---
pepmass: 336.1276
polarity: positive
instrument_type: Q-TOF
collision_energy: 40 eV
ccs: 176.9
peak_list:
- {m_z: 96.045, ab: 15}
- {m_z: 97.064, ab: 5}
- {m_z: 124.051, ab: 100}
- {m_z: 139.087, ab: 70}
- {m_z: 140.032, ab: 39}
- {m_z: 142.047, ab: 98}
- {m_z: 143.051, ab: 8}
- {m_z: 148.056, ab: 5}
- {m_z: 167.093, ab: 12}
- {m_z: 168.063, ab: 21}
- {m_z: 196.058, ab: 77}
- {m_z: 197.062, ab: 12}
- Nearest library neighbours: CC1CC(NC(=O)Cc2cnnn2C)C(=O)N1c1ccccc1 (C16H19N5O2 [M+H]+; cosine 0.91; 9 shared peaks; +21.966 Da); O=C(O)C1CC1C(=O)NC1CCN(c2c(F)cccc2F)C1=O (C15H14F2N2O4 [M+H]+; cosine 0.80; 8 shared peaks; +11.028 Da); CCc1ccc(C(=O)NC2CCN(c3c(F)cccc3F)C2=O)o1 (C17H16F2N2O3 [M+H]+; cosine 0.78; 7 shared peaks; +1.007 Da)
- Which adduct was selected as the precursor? [M+H]+
- Neutral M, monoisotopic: 335.1194
- Formulas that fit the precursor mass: C12H16F3N5O3 (-0.6 ppm), C17H19ClFN3O (+0.8 ppm), C7H17ClF3N9O (+2.0 ppm), C15H15F2N5O2 (+2.8 ppm), C7H20ClF2N9S (-4.7 ppm); 58 CHNOPSFCl formulas within 10 ppm
- What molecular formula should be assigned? C15H15F2N5O2
- Write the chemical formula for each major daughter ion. 196.058 C10H8F2NO+; 142.047 C7H6F2N+; 140.032 C7H4F2N+
- How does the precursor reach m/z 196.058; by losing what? C5H8N4O
- Please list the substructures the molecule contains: amide; lactam; benzene ring; aryl fluoride
- What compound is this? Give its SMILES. Cn1nncc1CC(=O)NC1CCN(c2c(F)cccc2F)C1=O
